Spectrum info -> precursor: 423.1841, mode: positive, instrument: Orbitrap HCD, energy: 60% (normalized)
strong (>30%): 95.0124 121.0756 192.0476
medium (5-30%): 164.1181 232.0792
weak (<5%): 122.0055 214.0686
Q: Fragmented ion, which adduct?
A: [M+H]+
Q: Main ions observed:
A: 192.0476 C10H10NOS+; 121.0756 C7H9N2+; 95.0124 C5H3O2+
Q: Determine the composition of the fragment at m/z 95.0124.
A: C5H3O2+
Q: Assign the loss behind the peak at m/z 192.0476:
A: C13H17N3O
Q: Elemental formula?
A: C23H26N4O2S
Q: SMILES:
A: O=C(Nc1sc2c(c1CN1CCN(c3ccccn3)CC1)CCCC2)c1ccco1
